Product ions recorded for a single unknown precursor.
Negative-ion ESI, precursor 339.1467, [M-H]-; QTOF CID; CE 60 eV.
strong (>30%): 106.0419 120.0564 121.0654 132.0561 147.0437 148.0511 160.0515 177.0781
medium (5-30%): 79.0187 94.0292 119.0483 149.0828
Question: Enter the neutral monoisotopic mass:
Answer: 340.1535
Question: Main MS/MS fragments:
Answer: 148.0511 C7H6N3O-, 121.0654 C8H9O-, 120.0564 C6H6N3-
Question: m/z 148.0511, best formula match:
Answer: C7H6N3O-
Question: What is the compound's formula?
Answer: C18H20N4O3
Question: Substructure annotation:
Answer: amide; benzene ring; furan
Question: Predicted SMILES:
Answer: CCc1ccccc1OCC(=O)NCCc1nnc(-c2ccco2)[nH]1
